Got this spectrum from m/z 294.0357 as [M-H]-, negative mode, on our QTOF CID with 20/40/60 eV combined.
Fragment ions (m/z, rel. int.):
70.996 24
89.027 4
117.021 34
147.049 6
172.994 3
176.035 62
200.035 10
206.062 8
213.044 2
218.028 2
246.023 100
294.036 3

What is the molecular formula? C12H10FN3O3S. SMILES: COC(=O)c1ccc(F)c(NC(=O)c2snnc2C)c1.
